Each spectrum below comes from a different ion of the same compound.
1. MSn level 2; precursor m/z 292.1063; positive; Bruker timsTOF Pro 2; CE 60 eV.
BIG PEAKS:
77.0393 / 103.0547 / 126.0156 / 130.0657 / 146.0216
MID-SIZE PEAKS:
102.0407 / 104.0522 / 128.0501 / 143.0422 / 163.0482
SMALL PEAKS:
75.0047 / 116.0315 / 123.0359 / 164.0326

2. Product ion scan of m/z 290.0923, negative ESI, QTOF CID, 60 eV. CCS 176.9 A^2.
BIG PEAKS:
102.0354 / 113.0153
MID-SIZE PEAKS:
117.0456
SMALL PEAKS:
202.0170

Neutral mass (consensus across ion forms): 291.0990 from 292.1063 as [M+H]+, 291.0996 from 290.0923 as [M-H]-
Formula: C15H12F3N3
Fragments: from the [M+H]+ precursor, 146.0216 C6H3F3N+; 130.0657 C9H8N+; 126.0156 C6H2F2N+; 103.0547 C8H7+; 77.0393 C6H5+
Smiles: CC(Nc1ccc(C(F)(F)F)cn1)c1ccc(C#N)cc1
Name: 4-(1-{[5-(trifluoromethyl)pyridin-2-yl]amino}ethyl)benzonitrile
